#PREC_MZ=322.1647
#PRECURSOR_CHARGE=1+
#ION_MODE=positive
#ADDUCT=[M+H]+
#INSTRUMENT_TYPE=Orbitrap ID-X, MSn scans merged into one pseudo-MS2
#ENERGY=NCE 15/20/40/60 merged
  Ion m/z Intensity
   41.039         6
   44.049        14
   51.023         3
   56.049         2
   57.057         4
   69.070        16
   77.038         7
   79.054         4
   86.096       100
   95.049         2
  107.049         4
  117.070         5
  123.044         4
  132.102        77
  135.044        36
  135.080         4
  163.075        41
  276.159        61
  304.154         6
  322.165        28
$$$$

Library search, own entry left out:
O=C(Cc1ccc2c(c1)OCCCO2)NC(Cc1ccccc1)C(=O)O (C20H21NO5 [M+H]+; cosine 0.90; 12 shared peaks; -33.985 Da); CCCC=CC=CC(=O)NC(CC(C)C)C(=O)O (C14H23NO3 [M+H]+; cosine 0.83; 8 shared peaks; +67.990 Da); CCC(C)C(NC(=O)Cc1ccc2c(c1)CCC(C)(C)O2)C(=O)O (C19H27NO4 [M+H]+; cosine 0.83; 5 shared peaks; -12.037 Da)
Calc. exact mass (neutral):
321.1576
Which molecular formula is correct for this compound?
C17H23NO5
Losses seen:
CH2O2 (formic acid (or H2O + CO)) to 276.159
What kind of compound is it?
Carboxylic acids and derivatives
SMILES:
CCC(C)C(NC(=O)Cc1ccc2c(c1)OCCCO2)C(=O)O
